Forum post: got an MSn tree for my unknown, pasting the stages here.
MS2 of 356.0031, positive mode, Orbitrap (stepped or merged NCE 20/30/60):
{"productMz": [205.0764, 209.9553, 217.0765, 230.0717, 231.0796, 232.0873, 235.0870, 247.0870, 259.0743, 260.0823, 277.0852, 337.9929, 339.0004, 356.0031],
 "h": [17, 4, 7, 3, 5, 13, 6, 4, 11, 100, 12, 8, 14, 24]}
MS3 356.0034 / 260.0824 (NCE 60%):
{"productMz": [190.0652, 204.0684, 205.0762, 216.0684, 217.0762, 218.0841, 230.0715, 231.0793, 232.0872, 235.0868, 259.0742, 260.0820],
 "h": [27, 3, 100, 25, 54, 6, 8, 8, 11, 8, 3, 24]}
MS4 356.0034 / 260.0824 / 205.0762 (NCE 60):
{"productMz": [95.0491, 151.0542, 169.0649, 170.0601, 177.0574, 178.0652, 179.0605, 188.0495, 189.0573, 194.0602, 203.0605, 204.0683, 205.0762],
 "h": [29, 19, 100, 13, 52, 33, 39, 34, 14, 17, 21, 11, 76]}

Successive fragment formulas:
C16H11BrN3O2+, minus BrHO gives C16H10N3O+, minus C2HNO gives C14H9N2+
Adduct	[M+H]+
Formula	C16H10BrN3O2
Smiles	O=Nc1c(-c2c(O)[nH]c3cc(Br)ccc23)[nH]c2ccccc12
